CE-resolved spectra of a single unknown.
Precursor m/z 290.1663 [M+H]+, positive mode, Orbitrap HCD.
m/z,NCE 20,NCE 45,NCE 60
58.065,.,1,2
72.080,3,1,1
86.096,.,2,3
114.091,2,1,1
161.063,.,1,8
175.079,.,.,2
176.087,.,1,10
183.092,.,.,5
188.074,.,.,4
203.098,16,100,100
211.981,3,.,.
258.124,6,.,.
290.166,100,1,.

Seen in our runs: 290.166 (C16H21FN3O+) tops the low-energy scan, 203.098 (C12H12FN2+) tops the high-energy scan.
Q: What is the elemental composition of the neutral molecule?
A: C16H20FN3O
Q: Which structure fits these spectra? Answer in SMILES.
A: CCN(C)C(=O)C(C)Nc1cc(C)nc2ccc(F)cc12
